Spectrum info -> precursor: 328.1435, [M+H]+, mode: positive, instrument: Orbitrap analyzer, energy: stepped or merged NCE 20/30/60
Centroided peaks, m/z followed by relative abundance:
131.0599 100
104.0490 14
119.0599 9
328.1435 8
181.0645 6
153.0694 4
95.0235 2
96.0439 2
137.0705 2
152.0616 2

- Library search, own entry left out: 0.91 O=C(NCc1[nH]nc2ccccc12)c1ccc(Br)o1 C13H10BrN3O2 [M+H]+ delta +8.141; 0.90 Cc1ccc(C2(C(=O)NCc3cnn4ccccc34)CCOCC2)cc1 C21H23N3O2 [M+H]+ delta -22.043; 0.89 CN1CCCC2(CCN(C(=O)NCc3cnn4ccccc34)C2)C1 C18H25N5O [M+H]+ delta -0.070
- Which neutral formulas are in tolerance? C21H17N3O (-2.9 ppm), C15H22ClN3O3 (+3.8 ppm), C15H22ClF4N (-4.5 ppm); 20 CHNOPSFCl formulas within 5 ppm
- Molecular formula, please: C21H17N3O
- Fragment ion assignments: 181.0645 C13H9O+; 153.0694 C12H9+; 131.0599 C8H7N2+; 119.0599 C7H7N2+; 104.0490 C7H6N+
- What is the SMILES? O=C(NCc1cnn2ccccc12)c1ccc(-c2ccccc2)cc1
